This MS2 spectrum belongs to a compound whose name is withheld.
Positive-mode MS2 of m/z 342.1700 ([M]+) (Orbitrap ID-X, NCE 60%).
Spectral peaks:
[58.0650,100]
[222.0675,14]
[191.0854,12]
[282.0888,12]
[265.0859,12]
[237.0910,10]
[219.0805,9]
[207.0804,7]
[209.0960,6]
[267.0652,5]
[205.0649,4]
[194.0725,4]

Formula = C20H24NO4+
Class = Aporphines
Groups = phenol; methoxy; quaternary ammonium; benzene ring
Name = Magnoflorine
Smiles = COc1ccc2c(c1O)-c1c(O)c(OC)cc3c1C(C2)[N+](C)(C)CC3
